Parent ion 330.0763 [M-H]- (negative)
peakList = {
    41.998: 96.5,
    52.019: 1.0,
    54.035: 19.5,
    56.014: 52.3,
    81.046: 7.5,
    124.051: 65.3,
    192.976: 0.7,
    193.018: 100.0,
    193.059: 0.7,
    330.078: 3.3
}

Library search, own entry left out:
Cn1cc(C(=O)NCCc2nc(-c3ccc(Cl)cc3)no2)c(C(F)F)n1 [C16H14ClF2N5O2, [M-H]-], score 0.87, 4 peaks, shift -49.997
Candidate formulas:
C15H14ClN5O2 (-0.1 ppm), C20H13NO4 (-2.7 ppm), C14H18ClNO6 (+4.0 ppm), C9H14F4N5O2P (+4.4 ppm); 36 CHNOPSFCl formulas within 5 ppm
Neutral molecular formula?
C15H14ClN5O2
Deduce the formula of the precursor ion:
C15H13ClN5O2-
Q: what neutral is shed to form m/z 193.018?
C6H7N3O
Q: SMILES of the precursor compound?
Cn1nccc1C(=O)NCCc1nc(-c2cccc(Cl)c2)no1
Which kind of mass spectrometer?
Orbitrap ID-X, MSn scans merged into one pseudo-MS2
Which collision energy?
stepped or merged NCE 15/20/40/60
